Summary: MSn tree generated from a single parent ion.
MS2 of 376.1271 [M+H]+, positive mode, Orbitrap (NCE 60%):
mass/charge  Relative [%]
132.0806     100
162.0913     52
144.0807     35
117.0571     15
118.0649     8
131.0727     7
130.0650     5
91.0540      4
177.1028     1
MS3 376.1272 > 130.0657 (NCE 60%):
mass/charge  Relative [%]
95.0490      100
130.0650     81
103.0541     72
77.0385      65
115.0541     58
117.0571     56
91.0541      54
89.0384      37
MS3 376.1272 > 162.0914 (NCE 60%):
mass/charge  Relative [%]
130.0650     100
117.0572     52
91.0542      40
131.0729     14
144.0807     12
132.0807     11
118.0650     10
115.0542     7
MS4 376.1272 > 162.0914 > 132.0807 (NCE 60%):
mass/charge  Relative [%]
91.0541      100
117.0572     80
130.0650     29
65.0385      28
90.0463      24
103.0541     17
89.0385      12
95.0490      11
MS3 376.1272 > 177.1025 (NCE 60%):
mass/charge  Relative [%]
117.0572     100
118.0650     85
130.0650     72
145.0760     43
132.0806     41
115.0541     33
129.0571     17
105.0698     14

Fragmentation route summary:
C19H17F3N3O2+ -(C10H9F3N2O2)-> C9H8N+
C19H17F3N3O2+ -(C9H5F3N2O)-> C10H12NO+ -(CH2O)-> C9H10N+
{"formula": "C19H16F3N3O2", "smiles": "OCC1CN(Cc2nc(-c3cccc(C(F)(F)F)c3)no2)c2ccccc21", "name": "[1-({3-[3-(trifluoromethyl)phenyl]-1,2,4-oxadiazol-5-yl}methyl)-2,3-dihydro-1H-indol-3-yl]methanol"}
